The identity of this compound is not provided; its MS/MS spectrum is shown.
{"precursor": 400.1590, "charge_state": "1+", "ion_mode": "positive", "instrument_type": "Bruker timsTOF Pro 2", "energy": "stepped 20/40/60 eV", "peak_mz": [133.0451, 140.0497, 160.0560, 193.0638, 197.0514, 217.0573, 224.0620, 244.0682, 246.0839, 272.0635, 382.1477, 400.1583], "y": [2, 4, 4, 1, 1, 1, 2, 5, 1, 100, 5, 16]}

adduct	[M+H]+
formula	C20H19F2N5O2
groups	amide; lactam; benzene ring; pyrazole; pyrimidine
smiles	c1(-c2ccccc2)cc(C(F)F)n2ncc(C(=O)NCC3CCNC(=O)C3)c2n1
